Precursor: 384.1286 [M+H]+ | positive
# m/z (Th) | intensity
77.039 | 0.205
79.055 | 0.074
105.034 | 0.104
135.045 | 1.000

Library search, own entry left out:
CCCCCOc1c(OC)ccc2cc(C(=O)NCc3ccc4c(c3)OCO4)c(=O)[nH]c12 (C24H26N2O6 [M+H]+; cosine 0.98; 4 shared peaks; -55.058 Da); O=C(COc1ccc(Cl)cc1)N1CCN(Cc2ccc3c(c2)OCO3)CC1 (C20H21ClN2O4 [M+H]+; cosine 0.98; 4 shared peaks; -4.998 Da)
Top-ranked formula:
C16H16F3N5O3
Marker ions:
135.045 = methylenedioxybenzyl or methoxybenzoyl
What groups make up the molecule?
amide; tertiary amine; benzene ring; trifluoromethyl
Which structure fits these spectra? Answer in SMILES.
O=C(CN1CCn2c(nnc2C(F)(F)F)C1)NCc1ccc2c(c1)OCO2
MS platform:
Bruker timsTOF Pro 2
Collision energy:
60 eV
Collision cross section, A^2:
175.2
